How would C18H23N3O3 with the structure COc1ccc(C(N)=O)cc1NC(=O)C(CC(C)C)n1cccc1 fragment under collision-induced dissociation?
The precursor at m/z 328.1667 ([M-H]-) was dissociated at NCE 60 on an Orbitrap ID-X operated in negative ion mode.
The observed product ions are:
	41.998	11
	66.034	18
	134.024	22
	150.043	15
	159.019	6
	177.030	100
	187.050	2
